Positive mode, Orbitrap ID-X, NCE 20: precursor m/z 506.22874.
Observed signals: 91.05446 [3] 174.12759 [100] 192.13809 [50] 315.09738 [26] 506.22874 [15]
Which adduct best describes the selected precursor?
[M+H]+
Formula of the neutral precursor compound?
C28H31N3O6
Title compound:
Benidipine
SMILES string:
COC(=O)C1=C(C)NC(C)=C(C(=O)OC2CCCN(Cc3ccccc3)C2)C1c1cccc([N+](=O)[O-])c1
